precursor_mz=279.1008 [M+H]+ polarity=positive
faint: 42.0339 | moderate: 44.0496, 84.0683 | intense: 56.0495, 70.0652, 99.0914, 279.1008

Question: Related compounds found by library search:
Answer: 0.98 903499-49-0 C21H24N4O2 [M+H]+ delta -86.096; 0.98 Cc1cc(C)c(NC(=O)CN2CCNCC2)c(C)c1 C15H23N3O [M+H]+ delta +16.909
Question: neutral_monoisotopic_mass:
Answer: 278.0934
Question: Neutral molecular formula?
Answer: C13H15ClN4O
Question: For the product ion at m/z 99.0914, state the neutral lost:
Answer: C8H5ClN2O
Question: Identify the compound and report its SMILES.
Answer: O=c1nc(CN2CCNCC2)[nH]c2ccc(Cl)cc12
Question: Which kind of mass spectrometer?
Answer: Orbitrap ID-X
Question: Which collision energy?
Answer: stepped or merged NCE 15/20/30/60
